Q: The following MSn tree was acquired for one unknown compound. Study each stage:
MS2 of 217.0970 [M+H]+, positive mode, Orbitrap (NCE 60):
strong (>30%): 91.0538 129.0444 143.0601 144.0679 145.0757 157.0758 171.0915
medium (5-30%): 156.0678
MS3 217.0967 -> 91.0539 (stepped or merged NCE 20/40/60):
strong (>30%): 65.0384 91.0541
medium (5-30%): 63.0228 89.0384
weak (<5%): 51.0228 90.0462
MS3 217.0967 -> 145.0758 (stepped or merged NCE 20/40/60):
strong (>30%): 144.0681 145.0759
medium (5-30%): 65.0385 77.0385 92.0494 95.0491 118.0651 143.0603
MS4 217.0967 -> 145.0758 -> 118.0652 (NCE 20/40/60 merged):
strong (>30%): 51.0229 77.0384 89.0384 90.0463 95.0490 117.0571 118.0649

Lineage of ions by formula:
C12H13N2O2+ -(C3H4O2)-> C9H9N2+ -(CHN)-> C8H8N+
Q: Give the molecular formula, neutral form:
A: C12H12N2O2
Q: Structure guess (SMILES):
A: CC(Cc1cnc2ccccc2n1)C(=O)O
